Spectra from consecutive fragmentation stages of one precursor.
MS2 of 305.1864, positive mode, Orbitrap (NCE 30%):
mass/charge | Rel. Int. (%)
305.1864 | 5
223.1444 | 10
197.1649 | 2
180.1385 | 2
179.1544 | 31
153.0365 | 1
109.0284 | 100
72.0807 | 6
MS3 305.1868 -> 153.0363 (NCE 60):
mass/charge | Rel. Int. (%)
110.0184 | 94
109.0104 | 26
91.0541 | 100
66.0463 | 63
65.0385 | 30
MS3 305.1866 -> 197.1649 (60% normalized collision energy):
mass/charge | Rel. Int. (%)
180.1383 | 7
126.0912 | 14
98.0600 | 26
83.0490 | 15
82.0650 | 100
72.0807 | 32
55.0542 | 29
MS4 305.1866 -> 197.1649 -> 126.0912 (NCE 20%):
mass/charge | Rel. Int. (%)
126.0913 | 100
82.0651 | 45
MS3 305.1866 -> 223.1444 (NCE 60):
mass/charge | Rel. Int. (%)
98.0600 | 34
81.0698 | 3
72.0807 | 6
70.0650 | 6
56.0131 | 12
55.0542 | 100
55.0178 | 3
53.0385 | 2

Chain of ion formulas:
C17H25N2O3+ -(C6H4O2)-> C11H21N2O+ -(C4H9N)-> C7H12NO+
C17H25N2O3+ -(C5H6O)-> C12H19N2O2+
- Which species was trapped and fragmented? [M+H]+
- What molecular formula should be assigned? C17H24N2O3
- Deduced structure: Cc1occc1C(=O)N1CCC(CC(=O)N2CCCC2)CC1
